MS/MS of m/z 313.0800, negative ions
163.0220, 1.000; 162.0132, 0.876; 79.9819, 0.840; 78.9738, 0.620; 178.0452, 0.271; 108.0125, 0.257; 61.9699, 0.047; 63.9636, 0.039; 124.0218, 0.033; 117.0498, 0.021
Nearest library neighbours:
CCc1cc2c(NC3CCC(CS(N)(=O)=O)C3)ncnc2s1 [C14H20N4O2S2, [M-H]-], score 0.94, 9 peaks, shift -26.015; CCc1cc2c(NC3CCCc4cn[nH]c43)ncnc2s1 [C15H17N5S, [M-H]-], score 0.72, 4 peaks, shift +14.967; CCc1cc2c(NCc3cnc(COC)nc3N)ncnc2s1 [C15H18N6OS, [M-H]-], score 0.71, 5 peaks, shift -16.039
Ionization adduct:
[M-H]-
Formulas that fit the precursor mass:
C12H18N4O2S2 (+0.5 ppm), C7H10F4N8O2 (+3.2 ppm), C11H14F4N2O4 (-5.4 ppm); 63 CHNOPSFCl formulas within 10 ppm
Formula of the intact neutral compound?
C12H18N4O2S2
Substructures:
sulfonamide, thiophene, pyrimidine
What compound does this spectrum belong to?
N-[2-({6-ethylthieno[2,3-d]pyrimidin-4-yl}amino)ethyl]ethane-1-sulfonamide
Structure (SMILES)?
CCc1cc2c(NCCNS(=O)(=O)CC)ncnc2s1
Instrument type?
Bruker timsTOF Pro 2
CE:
60 eV
CCS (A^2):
173.1
